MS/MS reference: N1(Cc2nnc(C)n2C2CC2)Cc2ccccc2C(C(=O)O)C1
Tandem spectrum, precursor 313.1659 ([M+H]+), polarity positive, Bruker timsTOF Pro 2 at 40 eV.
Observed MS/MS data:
103.055:40[C8H7+] 117.071:44[C9H9+] 130.067:66[C9H8N+] 131.050:29[C9H7O+] 132.082:292[C9H10N+] 144.082:40[C10H10N+] 162.092:171[C10H12NO+] 190.087:999[C11H12NO2+]
Ion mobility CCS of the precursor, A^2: 171.7
